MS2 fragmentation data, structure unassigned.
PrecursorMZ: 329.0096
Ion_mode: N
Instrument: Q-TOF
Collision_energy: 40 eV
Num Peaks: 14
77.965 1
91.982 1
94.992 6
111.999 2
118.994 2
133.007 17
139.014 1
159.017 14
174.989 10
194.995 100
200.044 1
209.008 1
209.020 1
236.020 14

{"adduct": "[M-H]-", "precursor_ion": "C9H9ClF3N4O2S-", "fragments": "236.020 C8H6ClF3N3-; 159.017 C6H2F3N2-; 133.007 C3H5N2O2S-", "formula": "C9H10ClF3N4O2S", "smiles": "NS(=O)(=O)NC1CN(c2ncc(C(F)(F)F)cc2Cl)C1", "name": "N-{1-[3-chloro-5-(trifluoromethyl)pyridin-2-yl]azetidin-3-yl}aminosulfonamide"}
